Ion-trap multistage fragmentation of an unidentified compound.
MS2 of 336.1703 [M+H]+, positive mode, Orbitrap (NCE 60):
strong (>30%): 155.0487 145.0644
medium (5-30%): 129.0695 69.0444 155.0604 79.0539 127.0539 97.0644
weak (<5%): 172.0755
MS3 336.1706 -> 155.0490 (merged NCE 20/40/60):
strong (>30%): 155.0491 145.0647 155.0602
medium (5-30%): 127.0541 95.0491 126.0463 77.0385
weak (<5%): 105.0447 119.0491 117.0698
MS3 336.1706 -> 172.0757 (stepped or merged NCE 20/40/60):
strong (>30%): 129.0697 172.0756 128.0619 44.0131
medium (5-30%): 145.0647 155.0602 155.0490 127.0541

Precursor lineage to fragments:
C20H22N3O2+ -(C9H15N3O)-> C11H7O+
C20H22N3O2+ -(C9H12N2O)-> C11H10NO+
Question: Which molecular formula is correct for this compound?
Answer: C20H21N3O2
Question: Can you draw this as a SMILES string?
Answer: O=C(NC1CC(Cn2ccnc2)CC1O)c1ccc2ccccc2c1
